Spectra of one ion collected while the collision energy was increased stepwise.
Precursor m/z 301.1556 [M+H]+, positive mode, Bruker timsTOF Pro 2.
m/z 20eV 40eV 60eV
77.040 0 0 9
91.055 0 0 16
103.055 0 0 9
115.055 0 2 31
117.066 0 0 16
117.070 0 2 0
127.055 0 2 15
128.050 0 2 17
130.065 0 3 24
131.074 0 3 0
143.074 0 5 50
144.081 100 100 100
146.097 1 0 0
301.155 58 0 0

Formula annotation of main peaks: 144.081 C10H10N+; 143.074 C10H9N+; 130.065 C9H8N+; 128.050 C9H6N+; 127.055 C10H7+; 115.055 C9H7+
What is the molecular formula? C17H20N2O3
Annotation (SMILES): Cc1cn(CC(=O)N2CCC(C)(C(=O)O)C2)c2ccccc12
